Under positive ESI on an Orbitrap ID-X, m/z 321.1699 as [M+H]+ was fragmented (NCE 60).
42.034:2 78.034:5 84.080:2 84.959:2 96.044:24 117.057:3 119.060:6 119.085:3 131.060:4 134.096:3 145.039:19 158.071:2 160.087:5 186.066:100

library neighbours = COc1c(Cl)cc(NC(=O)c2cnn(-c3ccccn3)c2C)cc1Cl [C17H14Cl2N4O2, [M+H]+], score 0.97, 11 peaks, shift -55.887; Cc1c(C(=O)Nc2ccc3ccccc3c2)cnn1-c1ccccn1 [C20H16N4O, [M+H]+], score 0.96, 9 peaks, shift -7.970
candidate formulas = C14H20F4N4 (+0.7 ppm), C11H21F5N4O (-2.9 ppm), C19H20N4O (-3.4 ppm), C13H24F4O4 (+4.8 ppm); 15 CHNOPSFCl formulas within 5 ppm
formula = C19H20N4O
fragments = 186.066 C10H8N3O+, 160.087 C9H10N3+, 78.034 C5H4N+
rdbe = 12
groups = amide, benzene ring, pyridine, pyrazole
smiles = Cc1cc(C)c(NC(=O)c2cnn(-c3ccccn3)c2C)c(C)c1
